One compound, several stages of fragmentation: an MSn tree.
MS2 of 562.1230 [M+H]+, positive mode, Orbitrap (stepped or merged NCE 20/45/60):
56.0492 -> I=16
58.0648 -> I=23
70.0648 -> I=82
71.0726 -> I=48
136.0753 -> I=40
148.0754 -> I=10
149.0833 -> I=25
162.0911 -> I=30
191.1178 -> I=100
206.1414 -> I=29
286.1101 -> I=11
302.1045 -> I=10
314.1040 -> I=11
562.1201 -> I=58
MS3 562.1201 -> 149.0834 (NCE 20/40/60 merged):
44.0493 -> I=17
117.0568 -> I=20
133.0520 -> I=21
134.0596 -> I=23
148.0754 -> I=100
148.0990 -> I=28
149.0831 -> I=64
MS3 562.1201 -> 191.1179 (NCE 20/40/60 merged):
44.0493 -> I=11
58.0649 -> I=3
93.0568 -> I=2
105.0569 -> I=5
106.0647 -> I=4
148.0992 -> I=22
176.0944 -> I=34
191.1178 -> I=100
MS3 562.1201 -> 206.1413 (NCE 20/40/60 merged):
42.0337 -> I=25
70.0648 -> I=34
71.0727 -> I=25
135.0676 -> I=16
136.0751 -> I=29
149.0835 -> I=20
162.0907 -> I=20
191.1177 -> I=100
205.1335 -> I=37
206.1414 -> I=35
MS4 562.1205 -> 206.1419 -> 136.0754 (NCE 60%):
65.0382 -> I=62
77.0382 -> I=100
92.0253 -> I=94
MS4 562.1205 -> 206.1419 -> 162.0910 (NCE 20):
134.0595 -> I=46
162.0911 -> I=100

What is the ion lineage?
C23H29BrN7O3S+ -(C14H18BrN6O2S)-> C9H11NO+
C23H29BrN7O3S+ -(C12H14BrN5O2S)-> C11H15N2O+
C23H29BrN7O3S+ -(C11H11BrN5O2S)-> C12H18N2O+
formula: C23H28BrN7O3S
smiles: CNS(=O)(=O)c1ccccc1Nc1nc(Nc2ccc(N3CCN(C)CC3)cc2OC)ncc1Br
name: ALK inhibitor 1
